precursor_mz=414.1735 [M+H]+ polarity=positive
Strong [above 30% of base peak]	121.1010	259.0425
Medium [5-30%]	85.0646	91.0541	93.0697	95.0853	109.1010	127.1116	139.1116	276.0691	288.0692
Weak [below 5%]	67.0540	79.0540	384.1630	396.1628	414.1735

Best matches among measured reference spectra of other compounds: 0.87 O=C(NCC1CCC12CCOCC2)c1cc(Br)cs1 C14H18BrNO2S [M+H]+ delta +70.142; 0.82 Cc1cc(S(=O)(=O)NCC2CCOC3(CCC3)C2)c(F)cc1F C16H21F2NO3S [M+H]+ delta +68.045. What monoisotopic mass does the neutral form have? 413.1661. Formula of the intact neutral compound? C23H27NO4S. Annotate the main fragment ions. 288.0692 C15H14NO3S+, 259.0425 C14H11O3S+, 121.1010 C9H13+, 109.1010 C8H13+, 93.0697 C7H9+. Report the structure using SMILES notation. CC1(CNC(=O)c2cccc(S(=O)(=O)Cc3ccccc3)c2)CCOC1C1CC1. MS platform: Orbitrap ID-X. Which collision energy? 20% (normalized).
